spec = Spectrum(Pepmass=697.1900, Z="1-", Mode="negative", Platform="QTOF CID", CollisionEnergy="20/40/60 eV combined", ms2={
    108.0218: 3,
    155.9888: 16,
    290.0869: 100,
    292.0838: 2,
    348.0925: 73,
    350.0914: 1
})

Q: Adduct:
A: [2M-H]-
Q: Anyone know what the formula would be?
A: C17H19NO5S
Q: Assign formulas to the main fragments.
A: 155.9888 C6H4O3S-
Q: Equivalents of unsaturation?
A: 9
Q: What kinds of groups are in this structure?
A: carboxylic acid, aniline nitrogen, sulfonamide, benzene ring
Q: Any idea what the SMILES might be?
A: Cc1ccc(C)c(N(C)S(=O)(=O)c2ccc(OCC(=O)O)cc2)c1
Q: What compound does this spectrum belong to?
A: 2-{4-[(2,5-dimethylphenyl)(methyl)sulfamoyl]phenoxy}acetic acid
